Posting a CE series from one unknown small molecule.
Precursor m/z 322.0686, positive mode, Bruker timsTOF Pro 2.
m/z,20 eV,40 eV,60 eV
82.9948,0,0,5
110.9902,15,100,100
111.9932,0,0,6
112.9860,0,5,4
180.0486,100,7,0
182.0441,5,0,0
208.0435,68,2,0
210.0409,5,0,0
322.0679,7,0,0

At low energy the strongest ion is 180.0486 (C9H10NOS+), but at high energy 110.9902 (C5H3OS+) outgrows it.
ADDUCT	[M+H]+
FRAGMENTS	208.0435 C10H10NO2S+; 180.0486 C9H10NOS+; 110.9902 C5H3OS+
FORMULA	C14H15N3O2S2
SMILES	c1(NC(=O)C2CCCN2C(=O)c2cccs2)nc(C)cs1
